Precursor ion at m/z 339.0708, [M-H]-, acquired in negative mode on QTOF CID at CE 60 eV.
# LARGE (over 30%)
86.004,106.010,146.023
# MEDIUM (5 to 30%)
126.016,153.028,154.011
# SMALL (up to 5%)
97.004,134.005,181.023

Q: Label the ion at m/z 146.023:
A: C6H3F3N-
Q: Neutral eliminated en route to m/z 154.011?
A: C7H8FN3O2
Q: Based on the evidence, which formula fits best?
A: C14H11F3N4O3
Q: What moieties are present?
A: amide; benzene ring; aryl fluoride
Q: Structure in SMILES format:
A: O=C(NCc1nc(C2CC2)no1)C(=O)Nc1ccc(F)c(F)c1F
Q: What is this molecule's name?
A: N-[(3-cyclopropyl-1,2,4-oxadiazol-5-yl)methyl]-N'-(2,3,4-trifluorophenyl)ethanediamide
